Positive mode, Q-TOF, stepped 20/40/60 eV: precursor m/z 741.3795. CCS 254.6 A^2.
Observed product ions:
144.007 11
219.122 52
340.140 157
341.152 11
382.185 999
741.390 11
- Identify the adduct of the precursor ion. [2M+Na]+
- Monoisotopic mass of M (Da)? 359.1957
- Give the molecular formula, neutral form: C18H25N5O3
- Exercise: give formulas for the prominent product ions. 382.185 C18H25N5NaO3+; 219.122 C9H16N4NaO+
- SMILES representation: Cc1n[nH]c(C2CCOC2CN(C)C(=O)c2cccnc2OC(C)C)n1
